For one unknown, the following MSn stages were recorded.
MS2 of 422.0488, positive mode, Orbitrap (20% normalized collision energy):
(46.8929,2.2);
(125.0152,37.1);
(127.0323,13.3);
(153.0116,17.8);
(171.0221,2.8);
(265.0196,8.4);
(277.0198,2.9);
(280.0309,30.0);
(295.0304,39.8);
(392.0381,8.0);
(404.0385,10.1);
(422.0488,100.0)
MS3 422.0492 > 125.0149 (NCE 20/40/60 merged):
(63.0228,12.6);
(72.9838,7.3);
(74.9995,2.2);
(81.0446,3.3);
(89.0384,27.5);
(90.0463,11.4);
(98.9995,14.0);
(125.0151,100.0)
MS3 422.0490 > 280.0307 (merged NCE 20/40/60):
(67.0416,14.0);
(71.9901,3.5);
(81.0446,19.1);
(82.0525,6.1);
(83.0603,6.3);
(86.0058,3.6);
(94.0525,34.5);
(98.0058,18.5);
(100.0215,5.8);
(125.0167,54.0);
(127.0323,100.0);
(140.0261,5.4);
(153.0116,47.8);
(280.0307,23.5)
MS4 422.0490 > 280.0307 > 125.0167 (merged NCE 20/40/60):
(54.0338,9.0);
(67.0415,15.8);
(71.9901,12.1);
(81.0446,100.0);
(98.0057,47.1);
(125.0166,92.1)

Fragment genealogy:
C19H18Cl2N3O2S+ -(C12H12ClN3O2S)-> C7H6Cl+
C19H18Cl2N3O2S+ -(C7H7ClO)-> C12H11ClN3OS+ -(C7H6ClNO)-> C5H5N2S+
{"adduct": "[M+H]+", "formula": "C19H17Cl2N3O2S", "smiles": "O=C(CSc1ncc(CO)n1Cc1ccc(Cl)cc1)Nc1cccc(Cl)c1"}
